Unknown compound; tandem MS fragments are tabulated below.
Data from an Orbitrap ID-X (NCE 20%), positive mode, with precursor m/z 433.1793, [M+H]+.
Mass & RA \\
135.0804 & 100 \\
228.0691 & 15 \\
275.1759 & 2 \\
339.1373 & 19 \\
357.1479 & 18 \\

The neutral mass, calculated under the [M+H]+ assumption, is 433.1793 - 1.0073 = 432.1720 Da.
formula_candidates=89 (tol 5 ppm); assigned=C22H28N2O5S; error=+0.3 ppm; rdbe=10
Given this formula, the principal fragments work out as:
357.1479 C16H25N2O5S+, loss of C6H4
339.1373 C16H23N2O4S+, loss of C6H6O
228.0691 C10H14NO3S+, loss of C12H15NO2
135.0804 C9H11O+, loss of C13H18N2O4S
The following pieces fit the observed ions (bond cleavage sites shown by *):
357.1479 *OC(=O)N1CCC(CNS(=O)(=O)CCc2ccc(OC)cc2)CC1
339.1373 *C(=O)N1CCC(CNS(=O)(=O)CCc2ccc(OC)cc2)CC1
228.0691 *CNS(=O)(=O)CCc1ccc(OC)cc1
135.0804 *CCc1ccc(OC)cc1
Structure: COc1ccc(CCS(=O)(=O)NCC2CCN(C(=O)Oc3ccccc3)CC2)cc1 (C22H28N2O5S).
